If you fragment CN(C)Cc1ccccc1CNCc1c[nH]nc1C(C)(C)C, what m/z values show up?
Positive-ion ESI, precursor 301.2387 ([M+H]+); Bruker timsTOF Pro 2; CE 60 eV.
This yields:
# big peaks, > 30 %
105.071 [C8H9+],122.084 [C7H10N2+]
# mid-size peaks, 5–30 %
77.039 [C6H5+],83.061 [C4H7N2+],91.055 [C7H7+],93.071 [C7H9+],95.061 [C5H7N2+],120.082 [C8H10N+],121.077 [C7H9N2+],137.108 [C8H13N2+]
# small peaks, ≤ 5 %
79.055 [C6H7+],148.112 [C10H14N+]
